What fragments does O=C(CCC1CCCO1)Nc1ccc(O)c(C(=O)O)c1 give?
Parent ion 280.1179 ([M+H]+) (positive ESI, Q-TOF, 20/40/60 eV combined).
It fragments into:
79.055 | 7 / 81.070 | 14 / 85.029 | 22 / 106.029 | 8 / 109.065 | 5 / 127.076 | 100 / 134.024 | 25 / 136.040 | 7
